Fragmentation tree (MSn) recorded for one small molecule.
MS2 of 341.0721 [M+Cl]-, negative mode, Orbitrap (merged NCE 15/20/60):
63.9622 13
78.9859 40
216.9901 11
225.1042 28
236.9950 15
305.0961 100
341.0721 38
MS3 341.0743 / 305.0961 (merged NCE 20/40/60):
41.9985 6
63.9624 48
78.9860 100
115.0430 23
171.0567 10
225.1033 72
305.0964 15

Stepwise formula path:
C15H18ClN2O3S-, minus ClH gives C15H17N2O3S-
Q: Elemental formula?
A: C15H18N2O3S
Q: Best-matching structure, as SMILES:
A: CS(=O)(=O)C1CCCN(C(=O)c2ccc3cc[nH]c3c2)C1
